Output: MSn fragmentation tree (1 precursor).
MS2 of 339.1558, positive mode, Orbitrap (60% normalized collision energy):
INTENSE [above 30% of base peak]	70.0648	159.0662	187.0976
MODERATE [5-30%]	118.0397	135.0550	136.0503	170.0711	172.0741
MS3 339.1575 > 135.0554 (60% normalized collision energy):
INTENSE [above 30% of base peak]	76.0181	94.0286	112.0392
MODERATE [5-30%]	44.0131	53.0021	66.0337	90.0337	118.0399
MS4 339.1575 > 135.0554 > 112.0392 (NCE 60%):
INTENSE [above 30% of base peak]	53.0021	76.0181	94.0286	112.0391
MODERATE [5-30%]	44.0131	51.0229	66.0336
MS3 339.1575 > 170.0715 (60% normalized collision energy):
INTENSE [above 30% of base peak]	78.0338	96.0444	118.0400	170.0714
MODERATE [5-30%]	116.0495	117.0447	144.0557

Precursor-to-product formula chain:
C17H19N6O2+ -(C10H12N4O)-> C7H7N2O+
C17H19N6O2+ -(C7H11N3O2)-> C10H8N3+
Adduct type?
[M+H]+
Assigned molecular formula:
C17H18N6O2
SMILES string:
C1CC(Oc2ccnc(C(=O)NC)c2)CN1c1ncnc2[nH]ccc12
